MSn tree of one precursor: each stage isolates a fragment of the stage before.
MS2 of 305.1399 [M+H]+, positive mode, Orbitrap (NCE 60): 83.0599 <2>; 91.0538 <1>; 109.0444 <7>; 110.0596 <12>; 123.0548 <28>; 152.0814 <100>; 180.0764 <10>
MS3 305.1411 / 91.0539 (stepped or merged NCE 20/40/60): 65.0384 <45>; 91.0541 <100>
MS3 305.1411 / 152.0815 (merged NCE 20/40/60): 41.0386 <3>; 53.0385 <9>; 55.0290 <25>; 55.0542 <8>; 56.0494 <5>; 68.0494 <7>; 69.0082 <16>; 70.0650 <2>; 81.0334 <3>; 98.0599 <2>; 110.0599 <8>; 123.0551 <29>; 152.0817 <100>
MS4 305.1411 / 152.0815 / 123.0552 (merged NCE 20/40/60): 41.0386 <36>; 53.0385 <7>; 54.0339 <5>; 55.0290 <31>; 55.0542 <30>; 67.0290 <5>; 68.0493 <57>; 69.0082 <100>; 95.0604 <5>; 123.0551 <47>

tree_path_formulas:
C15H18FN4O2+, minus C8H11FN4O2 gives C7H7+
C15H18FN4O2+, minus C8H8FNO gives C7H10N3O+, minus CH3N gives C6H7N2O+
Formula: C15H17FN4O2
Smiles: Cc1nc(N)n(CC(=O)NCc2ccc(F)cc2)c(=O)c1C
